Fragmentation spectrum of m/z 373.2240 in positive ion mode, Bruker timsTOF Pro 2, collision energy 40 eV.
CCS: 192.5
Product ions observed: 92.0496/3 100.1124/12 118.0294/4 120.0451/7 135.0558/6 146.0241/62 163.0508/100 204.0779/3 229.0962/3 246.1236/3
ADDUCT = [M+H]+
PRECURSOR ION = C20H29N4O3+
FORMULA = C20H28N4O3
SMILES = C1(C)CCCN(C(=O)C2CCN(C(=O)c3cccc(NC(N)=O)c3)CC2)C1
